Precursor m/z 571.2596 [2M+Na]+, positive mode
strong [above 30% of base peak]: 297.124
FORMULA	C12H22N2O3S
FRAGMENTS	297.124 C12H22N2NaO3S+
INSTRUMENT	Bruker timsTOF Pro 2
COLLISION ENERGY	20/40/60 eV combined
CCS	224.1
